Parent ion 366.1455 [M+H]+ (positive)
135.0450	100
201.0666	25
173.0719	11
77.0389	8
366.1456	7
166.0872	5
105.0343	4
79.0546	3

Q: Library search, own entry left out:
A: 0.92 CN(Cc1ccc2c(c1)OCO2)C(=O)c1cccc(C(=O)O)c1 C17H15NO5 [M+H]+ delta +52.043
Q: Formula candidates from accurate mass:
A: C20H19N3O4 (+1.8 ppm), C14H24ClN3O6 (+7.8 ppm), C8H25ClFN9S2 (+9.7 ppm); 88 CHNOPSFCl formulas within 10 ppm
Q: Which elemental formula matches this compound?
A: C20H19N3O4
Q: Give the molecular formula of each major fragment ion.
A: 201.0666 C11H9N2O2+; 173.0719 C10H9N2O+; 166.0872 C9H12NO2+; 135.0450 C8H7O2+; 77.0389 C6H5+
Q: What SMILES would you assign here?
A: CN(Cc1ccc2c(c1)OCO2)C(=O)CCc1nc2ccccc2c(=O)[nH]1
Q: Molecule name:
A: N-[(1,3-dioxaindan-5-yl)methyl]-N-methyl-3-(4-oxo-3,4-dihydroquinazolin-2-yl)propanamide
Q: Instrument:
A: Bruker timsTOF Pro 2
Q: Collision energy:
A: 20/40/60 eV combined
Q: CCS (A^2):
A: 188.8
